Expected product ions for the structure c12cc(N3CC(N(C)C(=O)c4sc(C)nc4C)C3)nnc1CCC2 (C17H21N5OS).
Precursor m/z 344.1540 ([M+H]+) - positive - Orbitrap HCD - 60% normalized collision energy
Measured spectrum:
* 70.9946 : 4
* 92.0490 : 5
* 112.0212 : 15 <C5H6NS+>
* 119.0601 : 7 <C7H7N2+>
* 133.0758 : 4 <C8H9N2+>
* 140.0162 : 29 <C6H6NOS+>
* 146.0710 : 13 <C8H8N3+>
* 147.0914 : 5 <C9H11N2+>
* 148.0867 : 9 <C8H10N3+>
* 153.0478 : 7 <C7H9N2S+>
* 174.1025 : 100 <C10H12N3+>
* 275.0969 : 4
